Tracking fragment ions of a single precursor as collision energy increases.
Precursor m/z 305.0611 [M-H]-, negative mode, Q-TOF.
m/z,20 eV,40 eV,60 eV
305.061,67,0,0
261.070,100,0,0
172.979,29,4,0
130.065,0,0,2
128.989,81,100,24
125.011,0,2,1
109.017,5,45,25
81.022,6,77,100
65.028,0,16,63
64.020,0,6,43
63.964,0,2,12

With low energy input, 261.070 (C13H13N2O2S-) is the prominent product ion; with high energy input, 81.022 (C4H3NO-) is.
Which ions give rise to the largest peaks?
261.070 C13H13N2O2S-, 172.979 C5H3NO4S-, 128.989 C4H3NO2S-, 109.017 C5H3NO2-, 81.022 C4H3NO-, 65.028 C4H3N-, 64.020 C4H2N-, 63.964 O2S-
What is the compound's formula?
C14H14N2O4S
Deduced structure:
O=S(=O)(c1c[nH]c(C(=O)O)c1)N1CCc2c(C)cccc21
Structure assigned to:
4-[(4-methyl-2,3-dihydro-1H-indol-1-yl)sulfonyl]-1H-pyrrole-2-carboxylic acid
